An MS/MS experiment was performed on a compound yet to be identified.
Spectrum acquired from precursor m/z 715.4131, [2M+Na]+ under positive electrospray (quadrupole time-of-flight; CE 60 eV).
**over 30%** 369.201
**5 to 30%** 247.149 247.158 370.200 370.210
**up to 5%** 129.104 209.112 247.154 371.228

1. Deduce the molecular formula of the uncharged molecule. C17H26N6O2
2. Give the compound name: N-{[(2S,3S)-4-ethyl-3-(1-methyl-1H-imidazol-2-yl)morpholin-2-yl]methyl}-2-(5-methyl-1H-pyrazol-3-yl)acetamide
3. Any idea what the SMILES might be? CCN1CCOC(CNC(=O)Cc2cc(C)[nH]n2)C1c1nccn1C
